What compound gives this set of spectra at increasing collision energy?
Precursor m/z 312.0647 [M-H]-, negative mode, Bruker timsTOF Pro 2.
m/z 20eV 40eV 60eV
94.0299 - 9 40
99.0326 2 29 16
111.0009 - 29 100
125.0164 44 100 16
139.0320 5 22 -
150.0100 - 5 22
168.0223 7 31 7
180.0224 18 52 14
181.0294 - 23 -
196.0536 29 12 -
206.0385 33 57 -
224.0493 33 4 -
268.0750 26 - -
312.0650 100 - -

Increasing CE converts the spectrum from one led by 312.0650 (C14H15ClNO5-) to one led by 111.0009 (C6H4Cl-).
Fragments	268.0750 C13H15ClNO3-; 224.0493 C11H11ClNO2-; 206.0385 C11H9ClNO-; 196.0536 C10H11ClNO-; 180.0224 C9H7ClNO-; 168.0223 C8H7ClNO-; 150.0100 C8H5ClN-; 139.0320 C8H8Cl-
Formula	C14H16ClNO5
Smiles	O=C(O)CN(Cc1ccc(Cl)cc1)C(=O)C1COCCO1
Name	2-{N-[(4-chlorophenyl)methyl]-1-(1,4-dioxan-2-yl)formamido}acetic acid
